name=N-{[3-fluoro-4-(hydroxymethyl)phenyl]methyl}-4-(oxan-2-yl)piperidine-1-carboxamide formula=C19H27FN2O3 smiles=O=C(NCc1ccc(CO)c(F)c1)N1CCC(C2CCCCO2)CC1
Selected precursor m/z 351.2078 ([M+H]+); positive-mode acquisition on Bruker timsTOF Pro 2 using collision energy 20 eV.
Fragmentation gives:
<masses>110.0969 135.1169 138.0715 152.1442 170.1545 196.1338 333.1970 351.2083</masses>
<heights>2 3 4 11 33 100 3 27</heights>
